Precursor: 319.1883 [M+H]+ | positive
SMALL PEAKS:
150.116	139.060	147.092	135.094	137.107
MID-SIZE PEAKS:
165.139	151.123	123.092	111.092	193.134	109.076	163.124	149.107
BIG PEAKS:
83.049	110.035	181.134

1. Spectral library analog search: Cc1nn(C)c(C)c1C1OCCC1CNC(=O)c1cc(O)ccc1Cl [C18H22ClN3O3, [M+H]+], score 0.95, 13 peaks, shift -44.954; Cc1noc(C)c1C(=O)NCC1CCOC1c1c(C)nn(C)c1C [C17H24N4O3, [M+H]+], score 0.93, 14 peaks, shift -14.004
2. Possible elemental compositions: C15H22N6O2 (+1.9 ppm), C14H26F4O3 (-2.5 ppm), C15H24F6 (+8.8 ppm), C10H20F2N10 (-9.5 ppm); 24 CHNOPSFCl formulas within 10 ppm
3. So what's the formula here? C15H22N6O2
4. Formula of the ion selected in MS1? C15H23N6O2+
5. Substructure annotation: amide; pyrazole
6. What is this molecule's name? 2-methyl-N-{[(2S,3R)-2-(1,3,5-trimethyl-1H-pyrazol-4-yl)oxolan-3-yl]methyl}-2H-1,2,3-triazole-4-carboxamide
7. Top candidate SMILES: n1cc(C(=O)NCC2CCOC2c2c(C)nn(C)c2C)nn1C
8. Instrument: Bruker timsTOF Pro 2
9. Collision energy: 40 eV
10. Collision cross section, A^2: 173.4
